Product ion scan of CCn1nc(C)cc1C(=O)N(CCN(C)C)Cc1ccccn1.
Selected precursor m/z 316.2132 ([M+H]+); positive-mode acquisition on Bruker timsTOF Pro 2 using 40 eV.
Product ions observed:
large	137.0719 [C7H9N2O+] 109.0405 [C5H5N2O+]
medium	92.0501 [C6H6N+] 271.1554 [C15H19N4O+] 227.1296 [C13H15N4+] 243.1239 [C13H15N4O+] 199.0978 [C11H11N4+] 135.0927 [C8H11N2+]
small	200.1186 133.0768 [C8H9N2+] 200.0824 [C11H10N3O+] 72.0812 [C4H10N+]
